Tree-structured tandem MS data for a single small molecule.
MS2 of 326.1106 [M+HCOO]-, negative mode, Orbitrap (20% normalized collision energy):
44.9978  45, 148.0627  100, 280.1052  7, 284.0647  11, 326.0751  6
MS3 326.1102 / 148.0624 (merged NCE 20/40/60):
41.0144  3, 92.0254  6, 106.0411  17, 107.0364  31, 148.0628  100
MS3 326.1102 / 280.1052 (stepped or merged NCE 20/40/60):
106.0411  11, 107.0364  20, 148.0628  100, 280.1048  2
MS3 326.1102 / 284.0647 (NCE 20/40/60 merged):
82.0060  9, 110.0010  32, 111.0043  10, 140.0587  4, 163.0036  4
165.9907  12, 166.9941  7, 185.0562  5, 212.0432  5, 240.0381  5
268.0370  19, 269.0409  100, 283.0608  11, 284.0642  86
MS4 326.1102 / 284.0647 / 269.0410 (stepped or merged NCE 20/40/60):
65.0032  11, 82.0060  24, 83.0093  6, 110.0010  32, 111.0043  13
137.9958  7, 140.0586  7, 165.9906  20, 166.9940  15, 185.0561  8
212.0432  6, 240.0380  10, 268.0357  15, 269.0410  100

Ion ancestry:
C12H16N5O6-, minus C6H10O6 gives C6H6N5-
C12H16N5O6-, minus CH2O2 gives C11H14N5O4-
C12H16N5O6-, minus C3H6 gives C9H10N5O6-, minus CH3 gives C8H7N5O6-
- Formula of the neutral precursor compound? C11H15N5O4
- What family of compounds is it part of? Nucleosides, nucleotides, and analogues / Purine nucleosides
- What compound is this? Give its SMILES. Cc1nc(N)c2ncn(C3OC(CO)C(O)C3O)c2n1
- Substance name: 2-Methyladenosine
